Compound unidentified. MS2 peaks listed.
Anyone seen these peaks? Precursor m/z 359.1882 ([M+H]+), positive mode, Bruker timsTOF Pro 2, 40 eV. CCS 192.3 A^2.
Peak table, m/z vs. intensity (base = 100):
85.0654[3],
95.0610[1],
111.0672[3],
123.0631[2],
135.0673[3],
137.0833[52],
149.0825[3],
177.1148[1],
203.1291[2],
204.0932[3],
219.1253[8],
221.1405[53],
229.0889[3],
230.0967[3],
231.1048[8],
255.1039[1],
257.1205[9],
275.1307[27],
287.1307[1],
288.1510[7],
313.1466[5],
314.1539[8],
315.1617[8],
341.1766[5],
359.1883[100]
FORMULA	C19H23FN4O2
GROUPS	aniline nitrogen, benzene ring, morpholine, pyrimidine, aryl fluoride
SMILES	Fc1ccc(C2CN(c3nccc(NC4CCCOC4)n3)CCO2)cc1
